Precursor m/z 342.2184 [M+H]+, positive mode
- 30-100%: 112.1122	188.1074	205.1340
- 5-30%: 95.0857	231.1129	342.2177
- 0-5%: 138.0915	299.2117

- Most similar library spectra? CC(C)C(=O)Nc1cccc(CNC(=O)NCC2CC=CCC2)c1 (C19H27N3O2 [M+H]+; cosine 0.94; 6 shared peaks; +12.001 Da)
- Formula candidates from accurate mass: C20H27N3O2 (+2.3 ppm), C19H32ClNO2 (-3.0 ppm), C17H31N3O2S (-7.5 ppm); 29 CHNOPSFCl formulas within 10 ppm
- Neutral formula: C20H27N3O2
- Functional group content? amide, urea, benzene ring
- Any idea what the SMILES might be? O=C(NCc1cccc(NC(=O)C2CCC2)c1)NCC1CC=CCC1
- Instrument: Bruker timsTOF Pro 2
- Energy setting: 20 eV
- CCS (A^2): 184.9
